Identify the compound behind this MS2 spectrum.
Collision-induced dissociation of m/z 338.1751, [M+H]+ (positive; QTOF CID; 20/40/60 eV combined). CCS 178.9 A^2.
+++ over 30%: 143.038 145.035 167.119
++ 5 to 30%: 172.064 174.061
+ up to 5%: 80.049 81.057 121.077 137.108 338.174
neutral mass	337.1669
precursor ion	C16H25ClN5O+
fragments	172.064 C7H11ClN3+, 167.119 C9H15N2O+, 143.038 C6H8ClN2+, 121.077 C7H9N2+
formula	C16H24ClN5O
rdbe	7
groups	secondary amine; pyrazole; aryl chloride
smiles	CCn1nccc1C1OCCC1CNCc1nn(C)c(C)c1Cl
name	[(4-chloro-1,5-dimethyl-1H-pyrazol-3-yl)methyl]({[(2R,3S)-2-(1-ethyl-1H-pyrazol-5-yl)oxolan-3-yl]methyl})amine
